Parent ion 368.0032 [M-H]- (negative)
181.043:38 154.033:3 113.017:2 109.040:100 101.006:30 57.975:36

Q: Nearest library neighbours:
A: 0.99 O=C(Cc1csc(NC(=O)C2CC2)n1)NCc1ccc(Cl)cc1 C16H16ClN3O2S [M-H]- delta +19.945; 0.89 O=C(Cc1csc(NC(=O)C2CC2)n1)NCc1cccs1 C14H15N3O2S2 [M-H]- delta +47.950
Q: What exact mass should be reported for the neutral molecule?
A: 369.0106
Q: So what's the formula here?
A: C15H13Cl2N3O2S
Q: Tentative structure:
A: O=C(Cc1csc(NC(=O)C2CC2)n1)Nc1ccc(Cl)c(Cl)c1
Q: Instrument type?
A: Orbitrap ID-X
Q: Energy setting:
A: NCE 60
